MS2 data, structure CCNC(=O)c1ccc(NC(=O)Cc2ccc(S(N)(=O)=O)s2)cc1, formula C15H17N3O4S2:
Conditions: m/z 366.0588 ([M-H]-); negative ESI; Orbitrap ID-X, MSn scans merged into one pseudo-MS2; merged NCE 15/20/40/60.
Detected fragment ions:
{"peaks": [[41.998, 4.6, "CNO-"], [61.971, 94.5, "NOS-"], [63.962, 61.5, "O2S-"], [77.965, 48.1, "NO2S-"], [78.973, 5.0, "HNO2S-"], [79.981, 100.0, "H2NO2S-"], [92.051, 9.5, "C6H6N-"], [94.996, 4.5, "C5H3S-"], [97.012, 4.7, "C5H5S-"], [118.030, 3.0, "C7H4NO-"], [175.984, 28.7, "C5H6NO2S2-"], [189.067, 2.4, "C10H9N2O2-"], [366.058, 3.8, "C15H16N3O4S2-"]]}
